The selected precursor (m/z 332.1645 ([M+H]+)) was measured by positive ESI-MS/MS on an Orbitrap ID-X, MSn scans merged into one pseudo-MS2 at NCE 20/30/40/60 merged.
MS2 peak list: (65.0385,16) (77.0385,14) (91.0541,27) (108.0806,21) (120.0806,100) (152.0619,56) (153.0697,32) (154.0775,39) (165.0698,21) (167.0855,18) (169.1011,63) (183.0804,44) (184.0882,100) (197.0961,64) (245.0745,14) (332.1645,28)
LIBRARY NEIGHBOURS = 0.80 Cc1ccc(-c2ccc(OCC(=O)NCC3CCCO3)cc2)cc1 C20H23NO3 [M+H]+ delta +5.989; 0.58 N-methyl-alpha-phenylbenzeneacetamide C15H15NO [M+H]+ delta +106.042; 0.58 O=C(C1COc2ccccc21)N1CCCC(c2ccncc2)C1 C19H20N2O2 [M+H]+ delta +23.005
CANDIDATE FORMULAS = C22H21NO2 (0.0 ppm), C11H26FN3O5S (-1.5 ppm), C13H27ClFNO5 (+3.2 ppm), C15H18FN7O (+4.6 ppm); 21 CHNOPSFCl formulas within 5 ppm
FORMULA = C22H21NO2
SMILES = c1ccc(NC(=O)COc2ccc(-c3ccc(C)cc3)cc2)cc1C
NAME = N-(3-methylphenyl)-2-[4-(4-methylphenyl)phenoxy]acetamide
